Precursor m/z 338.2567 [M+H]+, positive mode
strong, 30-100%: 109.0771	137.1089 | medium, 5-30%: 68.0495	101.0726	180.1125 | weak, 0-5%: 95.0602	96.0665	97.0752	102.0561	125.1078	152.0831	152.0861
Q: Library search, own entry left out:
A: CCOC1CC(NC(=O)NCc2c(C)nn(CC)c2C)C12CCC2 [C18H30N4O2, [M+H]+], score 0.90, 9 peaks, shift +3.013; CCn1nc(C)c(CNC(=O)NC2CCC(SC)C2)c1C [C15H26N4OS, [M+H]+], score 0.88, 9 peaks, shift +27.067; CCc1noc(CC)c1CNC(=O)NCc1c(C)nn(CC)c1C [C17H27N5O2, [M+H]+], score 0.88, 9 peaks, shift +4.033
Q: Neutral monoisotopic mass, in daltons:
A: 337.2478
Q: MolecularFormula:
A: C17H31N5O2
Q: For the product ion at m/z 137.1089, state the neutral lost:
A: C9H19N3O2
Q: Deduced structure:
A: CCN(CC(=O)NC(C)(C)C)C(=O)NCc1c(C)nn(CC)c1C
Q: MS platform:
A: Bruker timsTOF Pro 2
Q: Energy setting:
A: 60 eV
Q: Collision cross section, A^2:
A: 186.8
